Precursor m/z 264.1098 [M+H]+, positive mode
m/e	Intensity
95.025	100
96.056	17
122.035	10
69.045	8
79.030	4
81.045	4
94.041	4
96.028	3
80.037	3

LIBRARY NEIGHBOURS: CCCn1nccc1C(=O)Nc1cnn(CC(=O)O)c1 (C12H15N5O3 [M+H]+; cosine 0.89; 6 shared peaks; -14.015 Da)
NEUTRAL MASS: 263.1018
FORMULA: C11H13N5O3
FRAGMENTS: 122.035 C5H4N3O+, 96.056 C4H6N3+, 95.025 C4H3N2O+
SMILES: CCn1nccc1C(=O)Nc1ccn(CC(=O)O)n1
INSTRUMENT: Bruker timsTOF Pro 2
COLLISION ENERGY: 60 eV
CCS: 153.7
